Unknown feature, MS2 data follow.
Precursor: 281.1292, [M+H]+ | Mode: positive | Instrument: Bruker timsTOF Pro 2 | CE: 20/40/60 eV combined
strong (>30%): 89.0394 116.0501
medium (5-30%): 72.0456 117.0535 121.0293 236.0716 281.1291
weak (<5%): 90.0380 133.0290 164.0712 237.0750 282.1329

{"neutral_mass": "280.1212", "precursor_ion": "C17H17N2O2+", "fragments": "236.0716 C15H10NO2+; 121.0293 C7H5O2+; 116.0501 C8H6N+; 89.0394 C7H5+; 72.0456 C3H6NO+", "neutral_losses": "C2H7N (dimethylamine or ethylamine) to 236.0716", "formula": "C17H16N2O2", "rdbe": "11", "groups": "amide, nitrile, benzene ring", "smiles": "CN(C)C(=O)c1ccccc1OCc1cccc(C#N)c1"}
